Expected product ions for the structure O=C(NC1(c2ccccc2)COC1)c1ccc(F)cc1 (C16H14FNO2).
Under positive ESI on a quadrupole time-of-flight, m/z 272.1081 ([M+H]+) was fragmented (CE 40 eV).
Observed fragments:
74.016[0.03] | 75.023[0.04] | 77.040[0.05] | 79.055[0.03] | 91.055[0.04] | 95.030[0.50] | 103.055[0.08] | 105.071[0.13] | 115.055[0.07] | 122.041[0.13] | 123.025[1.00] | 140.052[0.02]
